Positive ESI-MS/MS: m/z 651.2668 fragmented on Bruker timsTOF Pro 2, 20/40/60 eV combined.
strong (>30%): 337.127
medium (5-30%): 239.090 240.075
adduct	[2M+Na]+
neutral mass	314.1379
formula	C16H18N4O3
precursor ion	C32H36N8NaO6+
fragments	337.127 C16H18N4NaO3+; 239.090 C11H12N4NaO+
groups	carboxylic acid, amide, benzene ring
smiles	Cc1ccc(-n2nnc(C(=O)NC(C(=O)O)C3CC3)c2C)cc1
